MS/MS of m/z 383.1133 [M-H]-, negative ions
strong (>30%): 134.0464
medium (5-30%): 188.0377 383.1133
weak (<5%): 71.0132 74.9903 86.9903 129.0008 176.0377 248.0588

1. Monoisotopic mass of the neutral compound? 384.1216
2. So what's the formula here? C14H20N6O5S
3. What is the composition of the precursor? C14H19N6O5S-
4. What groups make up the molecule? carboxylic acid; alcohol; primary amine; thioether; imidazole; pyrimidine
5. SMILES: Nc1ncnc2c1ncn2C1OC(CSCCC(N)C(=O)O)C(O)C1O
6. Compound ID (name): S-adenosylhomocysteine
7. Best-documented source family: Hominidae
8. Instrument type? Orbitrap ID-X
9. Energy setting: NCE 30
